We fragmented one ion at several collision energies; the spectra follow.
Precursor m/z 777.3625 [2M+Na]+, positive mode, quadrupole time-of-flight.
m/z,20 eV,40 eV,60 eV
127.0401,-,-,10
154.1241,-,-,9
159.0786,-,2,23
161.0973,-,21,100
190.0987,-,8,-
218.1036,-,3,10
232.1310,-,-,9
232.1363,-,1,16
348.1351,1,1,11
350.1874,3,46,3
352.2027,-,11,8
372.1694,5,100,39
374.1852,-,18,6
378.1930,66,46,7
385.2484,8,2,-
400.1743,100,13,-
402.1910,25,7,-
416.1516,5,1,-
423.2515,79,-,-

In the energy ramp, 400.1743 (C21H23N5NaO2+) starts as the base peak and 161.0973 (C11H13O+) ends as it.
FRAGMENTS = 400.1743 C21H23N5NaO2+, 218.1036 C10H12N5O+, 161.0973 C11H13O+, 159.0786 C9H12NaO+
FORMULA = C21H23N5O2
SMILES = C(=O)(Cn1nnc(-c2ccccc2)n1)N(C)C1CC(c2cccc(OC)c2)C1
